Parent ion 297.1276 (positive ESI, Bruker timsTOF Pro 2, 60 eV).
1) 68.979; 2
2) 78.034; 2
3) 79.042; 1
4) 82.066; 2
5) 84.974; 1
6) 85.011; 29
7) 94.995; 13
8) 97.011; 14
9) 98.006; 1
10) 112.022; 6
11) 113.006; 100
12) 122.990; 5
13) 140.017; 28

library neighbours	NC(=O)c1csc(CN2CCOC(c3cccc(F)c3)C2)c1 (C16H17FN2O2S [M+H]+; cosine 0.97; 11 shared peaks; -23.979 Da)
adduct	[M+H]+
formula	C14H20N2O3S
groups	ester; amide; methoxy; tertiary amine; piperidine; thiophene
smiles	COC(=O)CC1CCCCN1Cc1cc(C(N)=O)cs1
